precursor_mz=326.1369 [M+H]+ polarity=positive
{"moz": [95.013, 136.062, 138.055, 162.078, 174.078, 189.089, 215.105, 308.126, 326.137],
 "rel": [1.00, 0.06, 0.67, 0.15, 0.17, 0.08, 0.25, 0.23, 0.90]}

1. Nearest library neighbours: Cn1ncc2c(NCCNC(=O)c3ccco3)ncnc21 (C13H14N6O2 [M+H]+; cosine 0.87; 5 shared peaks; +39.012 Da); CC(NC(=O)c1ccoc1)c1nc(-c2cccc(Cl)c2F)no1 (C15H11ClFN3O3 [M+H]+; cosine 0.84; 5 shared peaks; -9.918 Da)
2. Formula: C15H15N7O2
3. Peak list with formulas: 215.105 C10H11N6+, 138.055 C7H8NO2+, 95.013 C5H3O2+
4. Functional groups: amide, nitrile, furan, pyrazole, pyrimidine
5. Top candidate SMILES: N#CCCn1ncc2c(NCCNC(=O)c3ccco3)ncnc21
6. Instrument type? Bruker timsTOF Pro 2
7. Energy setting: 20/40/60 eV combined
8. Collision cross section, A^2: 178.4
